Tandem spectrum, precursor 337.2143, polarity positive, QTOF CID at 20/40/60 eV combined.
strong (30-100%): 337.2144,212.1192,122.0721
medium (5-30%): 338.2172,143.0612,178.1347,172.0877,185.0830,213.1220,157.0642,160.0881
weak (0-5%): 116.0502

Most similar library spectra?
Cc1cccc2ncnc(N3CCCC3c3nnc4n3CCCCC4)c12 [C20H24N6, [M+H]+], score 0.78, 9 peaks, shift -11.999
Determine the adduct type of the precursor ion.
[M+H]+
Computed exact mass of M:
336.2062
Which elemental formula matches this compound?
C19H24N6
Peak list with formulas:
212.1192 C13H14N3+; 143.0612 C9H7N2+; 122.0721 C6H8N3+
Any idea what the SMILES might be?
Cc1cccc2c(N3CCCC3c3nncn3CC(C)C)ncnc12
